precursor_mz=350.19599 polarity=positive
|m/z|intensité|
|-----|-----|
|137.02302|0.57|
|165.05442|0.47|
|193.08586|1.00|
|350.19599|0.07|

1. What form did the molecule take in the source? [M+H]+
2. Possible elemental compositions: C19H27NO5 (-0.6 ppm), C15H23F4N5 (-0.7 ppm), C13H28N5O4P (+2.4 ppm), C12H24FN7O4 (+3.8 ppm), C12H24F5N5O (-4.0 ppm); 15 CHNOPSFCl formulas within 5 ppm
3. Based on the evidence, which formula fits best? C19H27NO5
4. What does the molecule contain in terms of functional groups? ester, amide, benzene ring, piperidine
5. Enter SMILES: CCOC(=O)C1CCCN(C(=O)c2ccc(OCC)c(OCC)c2)C1
6. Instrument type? Orbitrap ID-X
7. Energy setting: NCE 20/30/60 merged
